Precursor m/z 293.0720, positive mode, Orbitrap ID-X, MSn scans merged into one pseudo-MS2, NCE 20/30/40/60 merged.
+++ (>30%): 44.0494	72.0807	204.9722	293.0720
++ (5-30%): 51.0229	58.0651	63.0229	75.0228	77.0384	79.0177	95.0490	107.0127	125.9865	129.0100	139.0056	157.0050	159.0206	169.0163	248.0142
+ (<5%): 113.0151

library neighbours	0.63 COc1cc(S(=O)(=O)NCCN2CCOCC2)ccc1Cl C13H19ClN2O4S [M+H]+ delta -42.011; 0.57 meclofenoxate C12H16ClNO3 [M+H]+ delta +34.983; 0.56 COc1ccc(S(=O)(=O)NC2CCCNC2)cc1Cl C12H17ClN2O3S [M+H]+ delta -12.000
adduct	[M+H]+
candidate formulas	C11H17ClN2O3S (-0.4 ppm), C12H10ClFN6 (+2.6 ppm), C20H8N2O (+3.6 ppm), C7H15F2N2O6P (+3.9 ppm), C13H18Cl2O3 (+4.9 ppm); 31 CHNOPSFCl formulas within 5 ppm
formula	C11H17ClN2O3S
smiles	CCNCCNS(=O)(=O)c1ccc(OC)c(Cl)c1
